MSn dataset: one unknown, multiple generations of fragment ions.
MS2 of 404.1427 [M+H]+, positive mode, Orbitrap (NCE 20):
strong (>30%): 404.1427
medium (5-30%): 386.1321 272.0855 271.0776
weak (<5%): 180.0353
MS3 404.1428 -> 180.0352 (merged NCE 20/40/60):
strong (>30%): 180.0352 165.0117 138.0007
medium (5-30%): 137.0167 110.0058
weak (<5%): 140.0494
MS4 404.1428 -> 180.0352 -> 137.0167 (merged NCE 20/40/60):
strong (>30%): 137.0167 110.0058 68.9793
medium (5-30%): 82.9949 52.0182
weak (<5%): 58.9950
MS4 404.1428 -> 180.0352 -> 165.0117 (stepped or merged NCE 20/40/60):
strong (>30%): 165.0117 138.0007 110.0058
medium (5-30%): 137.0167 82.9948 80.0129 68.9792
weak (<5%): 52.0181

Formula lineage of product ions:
C23H22N3O2S+ -(C15H14NO)-> C8H8N2OS+ -(C2H3O)-> C6H5N2S+
C23H22N3O2S+ -(C15H14NO)-> C8H8N2OS+ -(CH3)-> C7H5N2OS+
Molecular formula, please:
C23H21N3O2S
In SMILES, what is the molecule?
COc1ccc2nc(N(Cc3ccncc3)C(=O)CCc3ccccc3)sc2c1
